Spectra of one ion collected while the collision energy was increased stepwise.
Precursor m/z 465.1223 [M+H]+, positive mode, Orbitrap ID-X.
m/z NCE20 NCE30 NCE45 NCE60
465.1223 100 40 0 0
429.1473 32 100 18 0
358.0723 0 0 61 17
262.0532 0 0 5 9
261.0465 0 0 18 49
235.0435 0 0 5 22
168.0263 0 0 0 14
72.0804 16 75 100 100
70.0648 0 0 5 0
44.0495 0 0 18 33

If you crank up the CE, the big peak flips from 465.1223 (C18H19ClF5N6O+) to 72.0804 (C4H10N+).
Main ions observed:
429.1473 C18H18F5N6O+; 358.0723 C14H9F5N5O+; 72.0804 C4H10N+; 44.0495 C2H6N+
State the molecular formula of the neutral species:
C18H18ClF5N6O
Proper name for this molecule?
Cevipabulin
Candidate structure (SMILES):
CNCCCOc1cc(F)c(-c2c(Cl)nc3ncnn3c2NC(C)C(F)(F)F)c(F)c1
